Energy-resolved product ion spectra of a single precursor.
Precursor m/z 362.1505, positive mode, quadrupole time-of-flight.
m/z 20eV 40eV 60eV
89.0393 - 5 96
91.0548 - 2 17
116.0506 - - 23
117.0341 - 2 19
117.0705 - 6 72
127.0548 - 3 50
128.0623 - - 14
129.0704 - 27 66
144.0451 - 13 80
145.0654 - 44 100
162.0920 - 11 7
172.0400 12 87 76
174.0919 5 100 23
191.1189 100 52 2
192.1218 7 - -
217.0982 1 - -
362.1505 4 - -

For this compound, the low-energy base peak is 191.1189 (C11H15N2O+) and the high-energy base peak is 145.0654 (C10H9O+).
{"adduct": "[M+H]+", "fragments": "191.1189 C11H15N2O+; 174.0919 C11H12NO+; 172.0400 C10H6NO2+; 162.0920 C10H12NO+; 145.0654 C10H9O+; 144.0451 C9H6NO+; 129.0704 C10H9+; 128.0623 C10H8+", "formula": "C21H19N3O3", "smiles": "C1(c2ccccc2)CN(C(=O)c2c[nH]c(=O)c3ccccc23)CC1C(N)=O"}
